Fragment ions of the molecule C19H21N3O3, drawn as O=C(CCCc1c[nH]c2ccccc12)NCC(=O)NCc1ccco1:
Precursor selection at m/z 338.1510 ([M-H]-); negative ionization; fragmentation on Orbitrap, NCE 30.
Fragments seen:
+++ >30%:
96.045 [C5H6NO-]; 153.066 [C7H9N2O2-]
++ 5-30%:
184.076 [C12H10NO-]; 338.150 [C19H20N3O3-]; 168.081 [C12H10N-]
+ <5%:
258.124 [C14H16N3O2-]; 83.025 [C3H3N2O-]; 241.097 [C14H13N2O2-]; 215.119 [C13H15N2O-]
